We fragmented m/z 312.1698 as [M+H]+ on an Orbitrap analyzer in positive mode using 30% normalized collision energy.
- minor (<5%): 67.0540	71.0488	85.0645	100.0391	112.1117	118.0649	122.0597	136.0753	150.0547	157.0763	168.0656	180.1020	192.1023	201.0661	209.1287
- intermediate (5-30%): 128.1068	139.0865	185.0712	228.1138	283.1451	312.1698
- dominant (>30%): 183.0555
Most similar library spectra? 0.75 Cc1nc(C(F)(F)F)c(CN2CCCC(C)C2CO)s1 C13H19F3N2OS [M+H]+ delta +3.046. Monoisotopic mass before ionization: 311.1634. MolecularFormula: C18H21N3O2. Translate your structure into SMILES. c1(-c2ccccc2)ncc(C(=O)N(CC)CC2CCCO2)cn1.
